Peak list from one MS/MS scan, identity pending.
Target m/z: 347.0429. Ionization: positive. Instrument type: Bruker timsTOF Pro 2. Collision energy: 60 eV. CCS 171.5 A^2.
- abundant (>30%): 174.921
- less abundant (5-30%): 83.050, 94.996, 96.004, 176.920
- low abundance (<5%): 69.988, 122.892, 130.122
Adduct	[M+H]+
Precursor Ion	C13H20BrN2O2S+
Formula	C13H19BrN2O2S
Rdbe	5
Smiles	CCN(CC1CCOC1)C(=O)NCc1cc(Br)cs1
